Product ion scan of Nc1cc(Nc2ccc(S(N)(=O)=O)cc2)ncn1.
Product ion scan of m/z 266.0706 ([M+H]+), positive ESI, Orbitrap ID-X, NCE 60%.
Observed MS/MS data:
s (30-100%) | 45.045 114.034 141.045
m (5-30%) | 142.052 157.040 158.071 159.055 185.082 186.090 205.007 222.034
w (0-5%) | 65.038 79.018 80.025 131.060 132.044
